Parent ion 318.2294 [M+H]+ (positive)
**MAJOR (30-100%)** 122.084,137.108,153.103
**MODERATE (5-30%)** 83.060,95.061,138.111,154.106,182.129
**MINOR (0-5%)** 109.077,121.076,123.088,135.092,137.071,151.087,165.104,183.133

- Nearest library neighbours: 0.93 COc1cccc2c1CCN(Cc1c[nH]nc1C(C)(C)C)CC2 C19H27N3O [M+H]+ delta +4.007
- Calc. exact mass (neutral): 317.2216
- Candidate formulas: C17H27N5O (+1.8 ppm), C14H28FN5O2 (-1.8 ppm), C12H27F4N5 (+5.9 ppm); 8 CHNOPSFCl formulas within 10 ppm
- Molecular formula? C17H27N5O
- Composition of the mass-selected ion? C17H28N5O+
- Neutral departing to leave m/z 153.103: C9H15N3
- Calc. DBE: 7
- Which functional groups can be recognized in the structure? secondary amine; pyrazole
- Top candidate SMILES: Cn1nccc1C1OCCC1CNCc1c[nH]nc1C(C)(C)C
- Record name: [(3-tert-butyl-1H-pyrazol-4-yl)methyl]({[(2R,3S)-2-(1-methyl-1H-pyrazol-5-yl)oxolan-3-yl]methyl})amine
- MS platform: Bruker timsTOF Pro 2
- Which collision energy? 40 eV
- Collision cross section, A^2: 179.4
